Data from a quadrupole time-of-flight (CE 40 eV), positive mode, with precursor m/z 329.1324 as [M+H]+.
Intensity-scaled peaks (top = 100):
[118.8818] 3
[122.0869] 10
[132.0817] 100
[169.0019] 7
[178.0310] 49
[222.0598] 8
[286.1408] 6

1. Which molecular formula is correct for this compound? C18H20N2O2S
2. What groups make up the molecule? sulfonamide; benzene ring
3. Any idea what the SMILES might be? O=S(=O)(N1CCc2ccccc2C1)N1CCC1c1ccccc1
